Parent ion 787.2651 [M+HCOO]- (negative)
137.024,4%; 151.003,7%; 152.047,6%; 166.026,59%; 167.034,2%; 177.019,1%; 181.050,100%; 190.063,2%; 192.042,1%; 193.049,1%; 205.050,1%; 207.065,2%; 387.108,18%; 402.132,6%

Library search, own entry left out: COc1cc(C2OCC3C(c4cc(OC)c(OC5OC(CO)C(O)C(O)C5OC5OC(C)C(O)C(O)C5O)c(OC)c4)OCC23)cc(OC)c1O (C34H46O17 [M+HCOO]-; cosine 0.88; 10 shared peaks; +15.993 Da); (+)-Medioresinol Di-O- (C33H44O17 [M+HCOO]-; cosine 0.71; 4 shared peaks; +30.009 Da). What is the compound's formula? C34H46O18. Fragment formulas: 181.050 C9H9O4-, 152.047 C8H8O3-. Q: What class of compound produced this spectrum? Lignan glycosides. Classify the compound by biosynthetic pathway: Shikimates and Phenylpropanoids > Lignans. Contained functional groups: alcohol, methoxy, glycoside, benzene ring. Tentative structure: C12COC(c3cc(OC)c(OC4OC(CO)C(O)C(O)C4O)c(OC)c3)C1COC2c1cc(OC)c(OC2OC(CO)C(O)C(O)C2O)c(OC)c1. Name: Liriodendrin. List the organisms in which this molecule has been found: Eleutherococcus senticosus, Viscum album, among others. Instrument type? Orbitrap ID-X. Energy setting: NCE 60.
